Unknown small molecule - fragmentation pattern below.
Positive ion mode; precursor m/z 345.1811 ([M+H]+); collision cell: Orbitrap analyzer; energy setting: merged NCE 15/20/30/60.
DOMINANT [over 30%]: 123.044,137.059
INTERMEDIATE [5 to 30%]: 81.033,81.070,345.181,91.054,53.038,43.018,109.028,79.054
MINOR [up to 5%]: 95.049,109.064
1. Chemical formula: C19H24N2O4
2. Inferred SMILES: CCCc1occc1C(=O)N1CCN(C(=O)c2cc(C)oc2C)CC1
